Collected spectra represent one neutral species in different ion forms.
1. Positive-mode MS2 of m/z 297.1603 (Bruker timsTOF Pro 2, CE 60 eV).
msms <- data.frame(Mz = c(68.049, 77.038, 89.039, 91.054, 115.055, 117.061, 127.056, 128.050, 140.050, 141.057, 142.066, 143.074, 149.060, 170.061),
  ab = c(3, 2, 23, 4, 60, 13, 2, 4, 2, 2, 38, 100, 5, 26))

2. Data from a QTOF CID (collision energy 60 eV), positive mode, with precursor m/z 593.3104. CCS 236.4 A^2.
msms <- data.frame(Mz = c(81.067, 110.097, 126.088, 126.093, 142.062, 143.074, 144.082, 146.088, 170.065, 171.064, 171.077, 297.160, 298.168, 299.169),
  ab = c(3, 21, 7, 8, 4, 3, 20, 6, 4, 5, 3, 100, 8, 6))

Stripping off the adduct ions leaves 296.1530 from 297.1603 as [M+H]+; 296.1516 from 593.3104 as [2M+H]+.
Deduce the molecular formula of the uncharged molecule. C18H20N2O2. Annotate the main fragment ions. from the [2M+H]+ precursor, 297.160 C18H21N2O2+, 144.082 C10H10N+, 143.074 C10H9N+, 126.093 C7H12NO+, 110.097 C7H12N+. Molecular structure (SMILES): O=C(Cc1cnc2ccccc2c1)N1CCC(O)(C2CC2)C1.
